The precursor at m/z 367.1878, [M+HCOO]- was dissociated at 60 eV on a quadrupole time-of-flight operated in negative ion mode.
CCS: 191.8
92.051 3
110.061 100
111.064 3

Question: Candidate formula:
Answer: C17H26N2O4
Question: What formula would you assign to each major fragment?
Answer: 110.061 C6H8NO-
Question: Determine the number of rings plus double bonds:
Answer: 6
Question: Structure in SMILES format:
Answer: C1(CNC(=O)c2cc(C(C)C)on2)CCC2(CCOCC2)C1O
